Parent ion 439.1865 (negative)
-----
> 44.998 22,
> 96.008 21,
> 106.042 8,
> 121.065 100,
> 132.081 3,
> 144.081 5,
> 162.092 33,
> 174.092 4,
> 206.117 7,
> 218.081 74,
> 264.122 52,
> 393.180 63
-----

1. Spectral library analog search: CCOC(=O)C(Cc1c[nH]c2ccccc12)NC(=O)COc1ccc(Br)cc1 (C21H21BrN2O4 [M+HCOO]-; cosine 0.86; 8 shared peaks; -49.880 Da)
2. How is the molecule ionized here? [M+HCOO]-
3. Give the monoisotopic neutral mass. 394.1893
4. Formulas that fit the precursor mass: C15H30N4O6S (-0.8 ppm), C18H35ClN2OS2 (+0.9 ppm), C23H26N2O4 (-2.4 ppm), C12H27F4N6O2P (+3.5 ppm); 45 CHNOPSFCl formulas within 5 ppm
5. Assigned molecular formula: C23H26N2O4
6. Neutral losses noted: CH2O2 (formic acid from the adduct) to 393.180
7. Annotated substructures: ester, amide, benzene ring, indole
8. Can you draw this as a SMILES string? CCOC(=O)C(Cc1c[nH]c2ccccc12)NC(=O)COc1ccc(CC)cc1
9. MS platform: Orbitrap ID-X, MSn scans merged into one pseudo-MS2
10. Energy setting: NCE 15/20/40/60 merged
